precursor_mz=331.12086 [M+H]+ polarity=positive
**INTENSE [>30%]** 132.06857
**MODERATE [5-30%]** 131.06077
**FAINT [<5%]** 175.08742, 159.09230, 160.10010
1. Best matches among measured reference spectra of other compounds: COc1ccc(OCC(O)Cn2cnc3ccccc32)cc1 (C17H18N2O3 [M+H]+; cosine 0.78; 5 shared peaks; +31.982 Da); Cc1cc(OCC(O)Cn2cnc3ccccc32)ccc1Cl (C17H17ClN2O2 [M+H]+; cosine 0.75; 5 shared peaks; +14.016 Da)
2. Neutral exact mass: 330.1135
3. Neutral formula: C18H19ClN2O2
4. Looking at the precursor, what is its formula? C18H20ClN2O2+
5. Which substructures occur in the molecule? benzene ring; imidazole; aryl chloride
6. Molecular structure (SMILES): CCOCCn1c(COc2ccc(Cl)cc2)nc2ccccc21
7. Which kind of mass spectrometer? Orbitrap ID-X
8. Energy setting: NCE 60%
